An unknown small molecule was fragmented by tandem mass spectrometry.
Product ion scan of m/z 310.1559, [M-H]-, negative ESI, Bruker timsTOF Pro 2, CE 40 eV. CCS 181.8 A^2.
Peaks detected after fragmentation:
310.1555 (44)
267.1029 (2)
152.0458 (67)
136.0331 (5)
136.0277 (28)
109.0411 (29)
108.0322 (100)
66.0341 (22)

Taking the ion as [M-H]-, the neutral mass is 310.1559 + 1.0073 = 311.1632 Da.
Formula: C18H21N3O2, -0.6 ppm, RDBE 10 (one of 25 candidates at 10 ppm).
Explaining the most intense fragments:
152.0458 C6H6N3O2-, loss of C12H14
136.0277 C6H4N2O2-, loss of C12H16N
109.0411 C5H5N2O-, loss of C13H15NO
108.0322 C5H4N2O-, loss of C13H16NO
66.0341 C4H4N-, loss of C14H16N2O2
Pieces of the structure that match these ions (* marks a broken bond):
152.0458 *N(*)C(=O)c1cc(C(N)=O)c[nH]1
136.0277 *C(=O)c1cc(C(N)=O)c[nH]1
109.0411 *c1cc(C(N)=O)c[nH]1
108.0322 *c1cc(C(N)=O)c[nH]1
Compound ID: 5-(1-propyl-1,2,3,4-tetrahydroisoquinoline-2-carbonyl)-1H-pyrrole-3-carboxamide; molecular formula C18H21N3O2; SMILES CCCC1c2ccccc2CCN1C(=O)c1cc(C(N)=O)c[nH]1
